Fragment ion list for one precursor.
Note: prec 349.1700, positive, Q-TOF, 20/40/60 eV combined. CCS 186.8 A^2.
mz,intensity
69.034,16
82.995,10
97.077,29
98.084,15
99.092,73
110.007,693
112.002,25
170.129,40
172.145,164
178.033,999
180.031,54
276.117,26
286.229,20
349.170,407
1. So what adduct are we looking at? [M+H]+
2. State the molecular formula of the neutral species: C17H24N4O2S
3. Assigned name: N-ethyl-2-(4-{[5-methyl-2-(thiophen-3-yl)-1,3-oxazol-4-yl]methyl}piperazin-1-yl)acetamide
4. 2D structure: CCNC(=O)CN1CCN(Cc2nc(-c3ccsc3)oc2C)CC1
